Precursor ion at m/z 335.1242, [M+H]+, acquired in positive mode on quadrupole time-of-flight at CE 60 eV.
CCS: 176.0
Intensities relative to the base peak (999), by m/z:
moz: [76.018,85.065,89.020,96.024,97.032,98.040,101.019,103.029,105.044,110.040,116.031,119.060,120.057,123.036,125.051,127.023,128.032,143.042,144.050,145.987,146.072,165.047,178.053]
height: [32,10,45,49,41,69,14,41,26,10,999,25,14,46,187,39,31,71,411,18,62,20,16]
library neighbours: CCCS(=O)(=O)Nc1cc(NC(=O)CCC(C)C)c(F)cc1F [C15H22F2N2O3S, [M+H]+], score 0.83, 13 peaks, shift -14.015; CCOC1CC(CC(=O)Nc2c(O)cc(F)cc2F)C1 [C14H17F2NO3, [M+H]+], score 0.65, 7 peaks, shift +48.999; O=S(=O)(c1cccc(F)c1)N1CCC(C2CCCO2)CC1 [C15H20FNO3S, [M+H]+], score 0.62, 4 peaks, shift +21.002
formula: C14H20F2N2O3S
smiles: CCCCC(=O)Nc1cc(NS(=O)(=O)CCC)c(F)cc1F
name: N-[2,4-difluoro-5-(propane-1-sulfonamido)phenyl]pentanamide
